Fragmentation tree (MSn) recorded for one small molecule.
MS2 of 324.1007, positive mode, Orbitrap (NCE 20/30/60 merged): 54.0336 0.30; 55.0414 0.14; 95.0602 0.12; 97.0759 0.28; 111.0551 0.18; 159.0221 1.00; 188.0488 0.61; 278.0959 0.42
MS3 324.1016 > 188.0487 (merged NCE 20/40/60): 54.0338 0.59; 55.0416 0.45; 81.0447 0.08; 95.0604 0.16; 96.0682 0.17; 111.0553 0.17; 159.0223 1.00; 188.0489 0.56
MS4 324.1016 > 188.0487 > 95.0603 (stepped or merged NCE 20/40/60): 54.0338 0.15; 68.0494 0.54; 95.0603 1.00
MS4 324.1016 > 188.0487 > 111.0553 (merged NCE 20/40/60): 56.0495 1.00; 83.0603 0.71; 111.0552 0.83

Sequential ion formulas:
C14H18N3O4S+ -(C8H8O2)-> C6H10N3O2S+ -(CH3NO2S)-> C5H7N2+
- Note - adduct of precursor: [M+H]+
- Empirical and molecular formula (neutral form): C14H17N3O4S
- What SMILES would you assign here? c1(S(=O)(=O)NCC(C(=O)O)c2ccccc2)c(C)cnn1C
